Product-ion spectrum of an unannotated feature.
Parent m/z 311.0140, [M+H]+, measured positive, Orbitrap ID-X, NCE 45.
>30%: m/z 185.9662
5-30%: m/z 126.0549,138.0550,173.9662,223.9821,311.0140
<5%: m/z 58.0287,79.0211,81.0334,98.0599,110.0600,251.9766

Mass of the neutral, [M+H]+ basis: 311.0140 - 1.0073 = 310.0067 Da
Elemental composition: C11H11BrN4O2, +0.6 ppm, RDBE 8.
The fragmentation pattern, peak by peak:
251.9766 C9H7BrN3O+, loss of C2H5NO
223.9821 C8H7BrN3+, loss of C3H5NO2
185.9662 C5H5BrN3+, loss of C6H7NO2
173.9662 C4H5BrN3+, loss of C7H7NO2
138.0550 C7H8NO2+, loss of C4H4BrN3
126.0549 C6H8NO2+, loss of C5H4BrN3
110.0600 C6H8NO+, loss of C5H4BrN3O
Fragmentation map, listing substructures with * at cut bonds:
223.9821 *C1CN(c2ncc(Br)cn2)CC1*
173.9662 *N(*)c1ncc(Br)cn1
138.0550 *CC1C(=O)N(C)C(=O)C1C*
Formula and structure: C11H11BrN4O2; CN1C(=O)C2CN(c3ncc(Br)cn3)CC2C1=O
